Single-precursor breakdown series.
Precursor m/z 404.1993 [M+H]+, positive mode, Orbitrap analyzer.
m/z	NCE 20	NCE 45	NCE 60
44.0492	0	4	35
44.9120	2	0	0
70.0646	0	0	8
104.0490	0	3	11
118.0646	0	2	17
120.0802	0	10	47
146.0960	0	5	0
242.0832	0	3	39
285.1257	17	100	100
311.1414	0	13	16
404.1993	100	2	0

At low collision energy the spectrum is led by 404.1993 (C22H23FN7+); at high energy, 285.1257 (C14H14FN6+) takes over.
- Molecular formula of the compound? C22H22FN7
- In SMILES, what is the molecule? Cn1ncc2c(N3CCN(c4ccccc4)CC3)nc(Nc3cccc(F)c3)nc21
